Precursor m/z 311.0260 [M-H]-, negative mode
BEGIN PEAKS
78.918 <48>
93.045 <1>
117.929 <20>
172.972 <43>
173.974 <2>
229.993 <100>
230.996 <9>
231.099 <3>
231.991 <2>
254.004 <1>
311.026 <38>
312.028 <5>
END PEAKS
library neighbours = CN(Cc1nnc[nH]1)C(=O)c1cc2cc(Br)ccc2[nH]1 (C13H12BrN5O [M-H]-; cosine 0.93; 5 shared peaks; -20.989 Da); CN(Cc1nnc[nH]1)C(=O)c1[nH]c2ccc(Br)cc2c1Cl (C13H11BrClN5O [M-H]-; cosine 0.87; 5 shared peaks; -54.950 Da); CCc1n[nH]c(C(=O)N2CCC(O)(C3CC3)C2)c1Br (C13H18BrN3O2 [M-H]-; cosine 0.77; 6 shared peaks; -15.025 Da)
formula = C10H13BrN6O
fragments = 231.099 C10H11N6O-; 229.993 C7H9BrN3O-; 172.972 C5H6BrN2-; 78.918 Br-
neutral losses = BrH (hydrogen bromide) to 231.099
smiles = CCc1n[nH]c(C(=O)N(C)Cc2nnc[nH]2)c1Br
instrument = Bruker timsTOF Pro 2
collision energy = stepped 20/40/60 eV
ccs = 171.2
